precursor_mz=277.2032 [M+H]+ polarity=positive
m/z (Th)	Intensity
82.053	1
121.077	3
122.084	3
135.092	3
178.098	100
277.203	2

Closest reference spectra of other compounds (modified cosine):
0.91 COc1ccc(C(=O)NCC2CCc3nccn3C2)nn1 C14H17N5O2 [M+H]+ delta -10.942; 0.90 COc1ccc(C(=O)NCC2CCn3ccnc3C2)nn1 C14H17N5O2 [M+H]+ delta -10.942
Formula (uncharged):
C15H24N4O
Write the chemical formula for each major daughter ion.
178.098 C9H12N3O+, 121.077 C7H9N2+
Any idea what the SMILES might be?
CC1(C)CCCN1C(=O)NCC1CCc2nccn2C1
Compound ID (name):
N-({5H,6H,7H,8H-imidazo[1,2-a]pyridin-6-yl}methyl)-2,2-dimethylpyrrolidine-1-carboxamide
Which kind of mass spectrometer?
Bruker timsTOF Pro 2
Energy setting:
40 eV
CCS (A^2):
168.2
